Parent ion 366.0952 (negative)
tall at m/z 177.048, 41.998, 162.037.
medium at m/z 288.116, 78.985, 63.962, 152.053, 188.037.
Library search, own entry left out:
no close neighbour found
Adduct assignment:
[M-H]-
Formula:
C16H21N3O3S2
Product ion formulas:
41.998 CNO-
Telltale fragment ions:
41.998 = cyanate
What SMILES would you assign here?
Cc1cc(C)c2sc(NC(=O)C3CCCCN3S(C)(=O)=O)nc2c1
Instrument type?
Orbitrap ID-X
Collision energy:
60% (normalized)
